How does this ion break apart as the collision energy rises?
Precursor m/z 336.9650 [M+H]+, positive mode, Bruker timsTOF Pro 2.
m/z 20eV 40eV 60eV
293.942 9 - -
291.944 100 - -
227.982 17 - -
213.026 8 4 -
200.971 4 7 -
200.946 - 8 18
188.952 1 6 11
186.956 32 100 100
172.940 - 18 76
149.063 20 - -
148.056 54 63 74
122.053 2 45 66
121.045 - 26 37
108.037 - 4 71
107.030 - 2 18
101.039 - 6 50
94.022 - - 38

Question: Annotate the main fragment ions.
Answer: 291.944 C9H8BrFNO2S+; 172.940 C6H3BrF+; 94.022 C6H3F+
Question: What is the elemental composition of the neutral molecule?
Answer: C10H10BrFN2O3S
Question: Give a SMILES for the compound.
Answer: NC(=O)C1(NS(=O)(=O)c2cc(F)ccc2Br)CC1
